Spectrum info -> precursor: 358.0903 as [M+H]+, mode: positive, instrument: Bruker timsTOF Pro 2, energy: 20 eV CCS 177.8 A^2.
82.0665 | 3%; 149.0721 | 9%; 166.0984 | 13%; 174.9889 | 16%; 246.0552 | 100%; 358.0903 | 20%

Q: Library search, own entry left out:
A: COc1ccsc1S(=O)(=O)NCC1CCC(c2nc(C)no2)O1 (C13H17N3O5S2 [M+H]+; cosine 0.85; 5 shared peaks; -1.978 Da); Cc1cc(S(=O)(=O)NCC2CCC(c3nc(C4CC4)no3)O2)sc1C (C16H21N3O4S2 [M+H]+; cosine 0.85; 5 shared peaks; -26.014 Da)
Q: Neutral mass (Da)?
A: 357.0817
Q: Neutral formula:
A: C14H19N3O4S2
Q: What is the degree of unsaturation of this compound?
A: 7
Q: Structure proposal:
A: C1(CNS(=O)(=O)c2cc(C)c(C)s2)CCC(c2nc(C)no2)O1
